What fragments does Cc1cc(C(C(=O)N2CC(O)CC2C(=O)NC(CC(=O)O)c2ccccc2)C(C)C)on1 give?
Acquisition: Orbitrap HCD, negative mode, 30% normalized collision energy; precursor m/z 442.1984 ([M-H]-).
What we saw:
277.118 : 100 (C14H17N2O4-), 129.066 : 17 (C5H9N2O2-), 155.046 : 14 (C6H7N2O3-), 84.009 : 8 (C3H2NO2-), 442.197 : 3 (C23H28N3O6-), 138.092 : 3 (C8H12NO-), 147.045 : 3 (C9H7O2-)
